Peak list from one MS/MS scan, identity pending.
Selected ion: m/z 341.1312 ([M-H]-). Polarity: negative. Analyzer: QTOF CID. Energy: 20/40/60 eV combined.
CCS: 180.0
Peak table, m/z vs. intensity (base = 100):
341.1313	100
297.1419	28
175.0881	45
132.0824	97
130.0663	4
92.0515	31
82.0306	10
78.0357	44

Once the [M-H]- adduct is accounted for, M = 341.1312 + 1.0073 = 342.1385 Da.
Of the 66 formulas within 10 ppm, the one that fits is C19H19FN2O3 (+1.5 ppm, RDBE 11).
Working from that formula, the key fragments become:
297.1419 C18H18FN2O-, loss of carbon dioxide (CO2)
175.0881 C10H11N2O-, loss of C9H7FO2
132.0824 C9H10N-, loss of C10H8FNO3
130.0663 C9H8N-, loss of C10H10FNO3
Pieces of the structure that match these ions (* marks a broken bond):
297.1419 *C1CCC(=O)N(CCc2ccc(F)cc2)C1c1ccncc1
175.0881 *C1CCC(=O)N(*)C1c1ccncc1
The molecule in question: 1-[2-(4-fluorophenyl)ethyl]-6-oxo-2-(pyridin-4-yl)piperidine-3-carboxylic acid (C19H19FN2O3), SMILES c1cnccc1C1C(C(=O)O)CCC(=O)N1CCc1ccc(F)cc1.
